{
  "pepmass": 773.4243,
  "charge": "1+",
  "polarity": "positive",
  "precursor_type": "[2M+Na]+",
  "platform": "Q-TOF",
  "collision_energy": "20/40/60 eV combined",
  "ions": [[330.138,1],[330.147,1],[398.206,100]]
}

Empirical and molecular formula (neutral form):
C20H29N3O4
Identify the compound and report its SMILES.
O=C(NCCC(=O)N1CCOCC1)NCc1ccccc1OC1CCCC1
